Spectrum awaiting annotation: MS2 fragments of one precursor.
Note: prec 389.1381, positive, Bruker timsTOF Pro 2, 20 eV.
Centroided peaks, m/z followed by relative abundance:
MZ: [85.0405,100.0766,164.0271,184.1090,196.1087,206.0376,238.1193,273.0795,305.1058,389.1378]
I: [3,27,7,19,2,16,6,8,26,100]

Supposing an [M+H]+ ion, M works out to 389.1381 - 1.0073 = 388.1308 Da.
Elemental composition C19H21ClN4O3 (+1.6 ppm, RDBE 11), picked from 139 formulas within 10 ppm.
Sub-formulas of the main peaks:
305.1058 C16H18ClN2O2+, loss of C3H4N2O
273.0795 C15H14ClN2O+, loss of C4H8N2O2
238.1193 C11H16N3O3+, loss of C8H6ClN
206.0376 C11H9ClNO+, loss of C8H13N3O2
184.1090 C8H14N3O2+, loss of C11H8ClNO
164.0271 C9H7ClN+, loss of C10H15N3O3
100.0766 C5H10NO+, loss of C14H12ClN3O2
Matched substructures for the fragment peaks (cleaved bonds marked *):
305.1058 *C1CC(OC)CN1C(=O)CCn1ccc2cc(Cl)ccc21
273.0795 *C1CC(*)N(C(=O)CCn2ccc3cc(Cl)ccc32)C1
238.1193 *CCC(=O)N1CC(OC)CC1c1nnc(C)o1
206.0376 *C(=O)CCn1ccc2cc(Cl)ccc21
The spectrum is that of 3-(5-chloro-1H-indol-1-yl)-1-[(2R,4R)-4-methoxy-2-(5-methyl-1,3,4-oxadiazol-2-yl)pyrrolidin-1-yl]propan-1-one, C19H21ClN4O3, SMILES C1C(OC)CC(c2nnc(C)o2)N1C(=O)CCn1ccc2cc(Cl)ccc21.
Stereo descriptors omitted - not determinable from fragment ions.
